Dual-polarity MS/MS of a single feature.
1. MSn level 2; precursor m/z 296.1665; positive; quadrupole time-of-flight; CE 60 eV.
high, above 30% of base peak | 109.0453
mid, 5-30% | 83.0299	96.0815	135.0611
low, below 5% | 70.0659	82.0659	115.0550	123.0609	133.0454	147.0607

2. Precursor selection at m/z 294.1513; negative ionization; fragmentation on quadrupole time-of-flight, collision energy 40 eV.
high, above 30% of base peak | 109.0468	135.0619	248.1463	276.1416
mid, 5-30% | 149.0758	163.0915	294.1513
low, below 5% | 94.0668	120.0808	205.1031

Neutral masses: 295.1592 from 296.1665 as [M+H]+, 295.1586 from 294.1513 as [M-H]-.
{"formula": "C16H22FNO3", "fragments": "from the [M+H]+ precursor, 135.0611 C9H8F+; 109.0453 C7H6F+; 96.0815 C6H10N+; 82.0659 C5H8N+; 70.0659 C4H8N+", "smiles": "CC(O)(CN1CCC(Cc2ccc(F)cc2)CC1)C(=O)O"}
